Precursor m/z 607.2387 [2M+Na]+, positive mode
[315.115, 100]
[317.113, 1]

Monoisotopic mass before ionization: 292.1245
What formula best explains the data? C15H20N2O2S
MS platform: Bruker timsTOF Pro 2
Energy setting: stepped 20/40/60 eV
Collision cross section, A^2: 243.6
